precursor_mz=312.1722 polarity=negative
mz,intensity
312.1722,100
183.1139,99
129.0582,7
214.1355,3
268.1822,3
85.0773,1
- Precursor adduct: [M-H]-
- Exact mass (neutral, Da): 313.1790
- Write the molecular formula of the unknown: C18H23N3O2
- What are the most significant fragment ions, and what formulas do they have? 268.1822 C17H22N3-, 214.1355 C13H16N3-, 183.1139 C9H15N2O2-, 129.0582 C9H7N-
- Functional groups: carboxylic acid; tertiary amine; benzene ring; indole; piperazine
- Annotation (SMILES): O=C(O)C1(CN2CCN(Cc3cc4ccccc4[nH]3)CC2)CC1
- Instrument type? Bruker timsTOF Pro 2
- Energy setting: stepped 20/40/60 eV
- Collision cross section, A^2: 174.8
